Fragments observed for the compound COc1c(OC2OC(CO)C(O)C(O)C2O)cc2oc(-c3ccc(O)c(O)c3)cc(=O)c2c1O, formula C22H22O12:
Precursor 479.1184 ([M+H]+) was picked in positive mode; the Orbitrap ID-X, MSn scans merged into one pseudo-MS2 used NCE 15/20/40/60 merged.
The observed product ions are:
56.0256:3 66.0099:3 68.9970:4 71.0127:2 84.0205:7 112.0154:10 137.0233:7 140.0103:13 168.0053:46 169.0132:3 186.0159:6 302.0421:94 317.0656:100 479.1179:5
